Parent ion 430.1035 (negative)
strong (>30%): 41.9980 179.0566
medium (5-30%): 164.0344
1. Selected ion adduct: [M+Cl]-
2. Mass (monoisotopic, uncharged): 395.1342
3. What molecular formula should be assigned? C18H17N7O4
4. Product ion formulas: 179.0566 C7H7N4O2-; 41.9980 CNO-
5. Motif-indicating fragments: 41.9980 = cyanate
6. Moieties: amide; imide; urea; benzene ring; imidazole
7. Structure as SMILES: Cn1ccnc1C1(CNC(=O)c2ccc(-n3cc[nH]c3=O)cc2)NC(=O)NC1=O
8. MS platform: Orbitrap ID-X
9. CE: NCE 60%
